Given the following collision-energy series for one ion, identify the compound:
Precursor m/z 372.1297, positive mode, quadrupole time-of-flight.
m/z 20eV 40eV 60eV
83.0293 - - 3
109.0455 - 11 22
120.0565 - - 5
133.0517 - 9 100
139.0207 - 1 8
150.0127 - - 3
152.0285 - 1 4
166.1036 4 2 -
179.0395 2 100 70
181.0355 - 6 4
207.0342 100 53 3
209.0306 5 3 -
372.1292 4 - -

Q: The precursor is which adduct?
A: [M+H]+
Q: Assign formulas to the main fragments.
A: 207.0342 C8H7N4OS+; 109.0455 C7H6F+
Q: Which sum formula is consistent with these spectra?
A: C18H18FN5OS
Q: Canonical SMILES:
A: Cn1ncc2c(SCC(=O)N(Cc3ccccc3F)C3CC3)ncnc21
Q: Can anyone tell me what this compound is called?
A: N-cyclopropyl-N-[(2-fluorophenyl)methyl]-2-({1-methyl-1H-pyrazolo[3,4-d]pyrimidin-4-yl}sulfanyl)acetamide
